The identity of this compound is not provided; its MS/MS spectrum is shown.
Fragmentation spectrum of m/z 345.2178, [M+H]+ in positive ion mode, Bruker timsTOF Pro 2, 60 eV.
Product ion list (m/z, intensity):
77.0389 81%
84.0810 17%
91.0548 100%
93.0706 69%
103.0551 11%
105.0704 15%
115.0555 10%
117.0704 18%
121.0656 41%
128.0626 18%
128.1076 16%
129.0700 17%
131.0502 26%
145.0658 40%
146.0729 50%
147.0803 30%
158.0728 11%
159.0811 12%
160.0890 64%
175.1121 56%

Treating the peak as [M+H]+ leaves a neutral of 345.2178 - 1.0073 = 344.2105 Da.
27 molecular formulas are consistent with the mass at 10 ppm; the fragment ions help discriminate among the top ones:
C20H28N2O3 +1.5 ppm, 100%
C18H25FN6 -5.7 ppm, 85%
C13H25FN8O2 +6.0 ppm, 87%
C15H26F2N6O -9.0 ppm, 89%
C16H24N8O +9.3 ppm, 100%
The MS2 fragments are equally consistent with C20H28N2O3 and with C16H24N8O; C20H28N2O3 is the formula (+1.5 ppm, RDBE 8).
Product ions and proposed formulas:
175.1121 C12H15O+, loss of C8H14N2O2
160.0890 C11H12O+, loss of C9H17N2O2
147.0803 C10H11O+, loss of C10H18N2O2
146.0729 C10H10O+, loss of C10H19N2O2
145.0658 C10H9O+, loss of C10H20N2O2
121.0656 C8H9O+, loss of C12H20N2O2
93.0706 C7H9+, loss of C13H20N2O3
91.0548 C7H7+, loss of C13H22N2O3; benzyl/tropylium
77.0389 C6H5+, loss of C14H24N2O3; phenyl
Substructure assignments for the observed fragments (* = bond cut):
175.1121 *CC1CCCc2cc(OC)ccc21
160.0890 *C1CCCc2cc(OC)ccc21
146.0729 *Oc1ccc2c(c1)CCCC2*
145.0658 *Oc1ccc2c(c1)CCCC2*
With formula C20H28N2O3, the structure that explains the spectrum is COc1ccc2c(c1)CCCC2CNC(=O)N1C2CCC1CC(O)C2.
